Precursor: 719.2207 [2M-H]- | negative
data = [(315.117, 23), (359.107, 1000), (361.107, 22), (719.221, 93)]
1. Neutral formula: C18H20N2O4S
2. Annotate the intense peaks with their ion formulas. 359.107 C18H19N2O4S-
3. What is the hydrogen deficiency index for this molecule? 10
4. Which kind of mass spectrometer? Bruker timsTOF Pro 2
5. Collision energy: 20 eV
6. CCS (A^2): 256.7
